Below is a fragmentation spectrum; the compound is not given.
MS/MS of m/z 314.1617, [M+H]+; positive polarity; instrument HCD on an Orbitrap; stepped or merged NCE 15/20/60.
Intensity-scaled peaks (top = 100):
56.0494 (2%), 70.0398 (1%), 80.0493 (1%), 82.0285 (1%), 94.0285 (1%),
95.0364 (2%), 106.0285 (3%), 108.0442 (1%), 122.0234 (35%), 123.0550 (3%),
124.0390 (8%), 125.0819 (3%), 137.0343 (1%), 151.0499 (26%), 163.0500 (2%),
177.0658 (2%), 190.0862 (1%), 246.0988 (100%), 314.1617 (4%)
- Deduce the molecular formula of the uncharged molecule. C16H19N5O2
- Translate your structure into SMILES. O=C(c1ccc(OC2CCCC2)nc1)N1CC(n2nccn2)C1
